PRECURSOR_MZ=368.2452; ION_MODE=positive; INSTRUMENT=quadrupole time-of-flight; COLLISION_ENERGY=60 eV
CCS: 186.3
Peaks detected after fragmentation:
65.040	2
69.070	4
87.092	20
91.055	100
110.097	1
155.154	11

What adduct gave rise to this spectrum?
[M+H]+
Which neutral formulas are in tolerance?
C21H29N5O (+1.9 ppm), C20H34ClN3O (-3.0 ppm), C18H33N5OS (-7.2 ppm), C21H34FNOS (+9.3 ppm); 23 CHNOPSFCl formulas within 10 ppm
Formula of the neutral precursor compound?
C21H29N5O
Major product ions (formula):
155.154 C9H19N2+; 91.055 C7H7+; 87.092 C4H11N2+; 69.070 C5H9+
Can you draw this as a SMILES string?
Cc1cc(NC(=O)N2CCN(C3CCCC3)CC2)n(Cc2ccccc2)n1
